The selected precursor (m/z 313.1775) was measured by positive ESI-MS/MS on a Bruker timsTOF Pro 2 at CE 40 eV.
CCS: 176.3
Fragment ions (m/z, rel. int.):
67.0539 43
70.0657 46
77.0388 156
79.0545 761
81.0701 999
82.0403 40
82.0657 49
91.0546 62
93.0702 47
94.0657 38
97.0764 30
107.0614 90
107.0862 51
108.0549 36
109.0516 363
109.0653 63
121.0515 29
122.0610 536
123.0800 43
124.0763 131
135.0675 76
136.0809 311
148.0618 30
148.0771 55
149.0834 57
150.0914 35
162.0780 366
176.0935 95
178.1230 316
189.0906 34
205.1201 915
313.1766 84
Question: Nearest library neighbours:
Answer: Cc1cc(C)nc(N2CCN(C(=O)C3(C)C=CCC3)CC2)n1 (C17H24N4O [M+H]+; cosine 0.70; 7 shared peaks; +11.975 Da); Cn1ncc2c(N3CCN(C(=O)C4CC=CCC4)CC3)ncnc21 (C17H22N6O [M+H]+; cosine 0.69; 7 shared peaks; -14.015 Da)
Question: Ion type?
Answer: [M+H]+
Question: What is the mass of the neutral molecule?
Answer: 312.1699
Question: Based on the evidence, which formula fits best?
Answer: C16H20N6O
Question: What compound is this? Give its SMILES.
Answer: c1nc2cncc(N3CCN(C(=O)C4CC4C4CC4)CC3)n2n1
